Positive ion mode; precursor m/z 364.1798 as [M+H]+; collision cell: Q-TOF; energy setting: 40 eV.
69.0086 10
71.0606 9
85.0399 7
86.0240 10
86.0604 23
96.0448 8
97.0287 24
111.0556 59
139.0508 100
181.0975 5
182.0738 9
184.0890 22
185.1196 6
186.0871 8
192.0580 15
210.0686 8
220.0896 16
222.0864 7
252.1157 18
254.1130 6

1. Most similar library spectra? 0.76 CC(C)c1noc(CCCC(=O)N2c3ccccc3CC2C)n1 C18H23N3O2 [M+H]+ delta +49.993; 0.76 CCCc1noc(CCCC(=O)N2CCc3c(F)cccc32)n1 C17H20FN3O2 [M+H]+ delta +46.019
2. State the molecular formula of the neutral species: C19H26ClN3O2
3. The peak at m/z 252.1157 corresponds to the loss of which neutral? C5H8N2O
4. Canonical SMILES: CCc1ccc(Cl)c(CC)c1NC(=O)CCCc1nc(C(C)C)no1
